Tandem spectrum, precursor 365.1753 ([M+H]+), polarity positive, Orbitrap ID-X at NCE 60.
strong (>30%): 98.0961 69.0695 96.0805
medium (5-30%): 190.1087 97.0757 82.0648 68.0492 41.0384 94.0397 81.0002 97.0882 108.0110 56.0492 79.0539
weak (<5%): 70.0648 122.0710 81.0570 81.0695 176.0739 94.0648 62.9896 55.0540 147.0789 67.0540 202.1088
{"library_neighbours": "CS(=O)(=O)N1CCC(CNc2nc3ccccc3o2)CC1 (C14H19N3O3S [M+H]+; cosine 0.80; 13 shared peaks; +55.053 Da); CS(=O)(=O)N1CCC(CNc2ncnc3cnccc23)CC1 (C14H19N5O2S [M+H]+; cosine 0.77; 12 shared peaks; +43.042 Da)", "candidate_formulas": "C16H24N6O2S (-0.3 ppm), C10H23F3N6O5 (-0.5 ppm), C17H30Cl2N2O2 (-1.1 ppm), C20H25FO5 (-1.6 ppm); 33 CHNOPSFCl formulas within 5 ppm", "formula": "C16H24N6O2S", "fragments": "98.0961 C6H12N+; 96.0805 C6H10N+; 69.0695 C5H9+", "smiles": "Cc1cc(C)n(-c2ccnc(NC3CCN(S(C)(=O)=O)CC3C)n2)n1"}
